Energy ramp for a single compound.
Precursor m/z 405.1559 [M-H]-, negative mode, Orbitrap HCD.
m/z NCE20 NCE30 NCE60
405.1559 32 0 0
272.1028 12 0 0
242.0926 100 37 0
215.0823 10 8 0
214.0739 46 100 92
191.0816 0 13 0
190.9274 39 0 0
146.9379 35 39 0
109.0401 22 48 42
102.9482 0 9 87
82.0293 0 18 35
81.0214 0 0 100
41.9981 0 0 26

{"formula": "C22H22N4O4", "smiles": "COc1ccccc1CNC(=O)Cn1nc(C(=O)Nc2ccc(C)cc2)ccc1=O"}
